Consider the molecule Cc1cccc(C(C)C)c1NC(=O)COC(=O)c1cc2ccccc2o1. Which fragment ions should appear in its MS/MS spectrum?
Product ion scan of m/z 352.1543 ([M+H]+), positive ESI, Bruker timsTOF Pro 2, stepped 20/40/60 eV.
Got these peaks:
89.0398(15) C7H5+
145.0297(100) C9H5O2+
203.0348(14) C11H7O4+
